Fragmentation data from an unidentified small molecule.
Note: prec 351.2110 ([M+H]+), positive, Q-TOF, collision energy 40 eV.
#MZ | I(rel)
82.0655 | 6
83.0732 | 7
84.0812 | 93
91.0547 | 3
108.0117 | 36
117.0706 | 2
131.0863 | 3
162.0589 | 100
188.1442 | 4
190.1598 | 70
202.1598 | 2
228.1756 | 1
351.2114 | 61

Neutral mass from [M+H]+: 351.2110 - 1.0073 = 350.2037 Da.
Tolerance 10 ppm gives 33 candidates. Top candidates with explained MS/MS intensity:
C14H25F3N6O -1.3 ppm, 97%
C17H24F2N6 +1.9 ppm, 100%
C19H30N2O2S +2.6 ppm, 100%
C14H28F2N6S -7.7 ppm, 97%
C19H27FN2O3 +9.0 ppm, 100%
Same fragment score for C19H30N2O2S and C17H24F2N6; reported formula C19H30N2O2S (error +2.6 ppm, RDBE 6).
Going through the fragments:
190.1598 C13H20N+, loss of C6H11NO2S
162.0589 C6H12NO2S+, loss of C13H19N
108.0117 C2H6NO2S+, loss of C17H25N
84.0812 C5H10N+, loss of C14H21NO2S; tetrahydropyridinium (piperidine type)
83.0732 C5H9N+, loss of C14H22NO2S
Product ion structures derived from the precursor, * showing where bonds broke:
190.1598 *N1CCC(CCc2ccccc2)CC1
162.0589 *C1CCN(S(C)(=O)=O)CC1
The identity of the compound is CS(=O)(=O)N1CCC(N2CCC(CCc3ccccc3)CC2)CC1, formula C19H30N2O2S.
